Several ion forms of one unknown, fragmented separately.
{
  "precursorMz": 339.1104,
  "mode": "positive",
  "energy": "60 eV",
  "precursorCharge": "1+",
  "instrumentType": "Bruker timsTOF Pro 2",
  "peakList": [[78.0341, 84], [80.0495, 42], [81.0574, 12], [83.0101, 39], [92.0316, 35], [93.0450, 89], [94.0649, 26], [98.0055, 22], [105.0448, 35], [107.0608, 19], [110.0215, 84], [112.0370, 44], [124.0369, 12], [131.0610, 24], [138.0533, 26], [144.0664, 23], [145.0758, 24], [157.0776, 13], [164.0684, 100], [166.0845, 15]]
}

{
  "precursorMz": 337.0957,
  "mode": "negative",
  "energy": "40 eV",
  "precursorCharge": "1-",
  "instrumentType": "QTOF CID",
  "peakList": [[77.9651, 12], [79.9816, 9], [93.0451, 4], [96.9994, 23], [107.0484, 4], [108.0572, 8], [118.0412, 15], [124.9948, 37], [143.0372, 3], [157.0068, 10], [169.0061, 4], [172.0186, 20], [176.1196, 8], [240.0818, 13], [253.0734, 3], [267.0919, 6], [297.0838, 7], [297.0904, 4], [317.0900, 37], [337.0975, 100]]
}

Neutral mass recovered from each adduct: 338.1031 from 339.1104 as [M+H]+; 338.1030 from 337.0957 as [M-H]-.
formula: C12H17F3N4O2S
fragments: from the [M-H]- precursor, 317.0900 C12H15F2N4O2S-; 240.0818 C10H14N3O2S-; 172.0186 C5H6N3O2S-; 96.9994 C4H3NS-; 77.9651 NO2S-
smiles: NS(=O)(=O)c1cccnc1NCC1CCN(CC(F)(F)F)C1
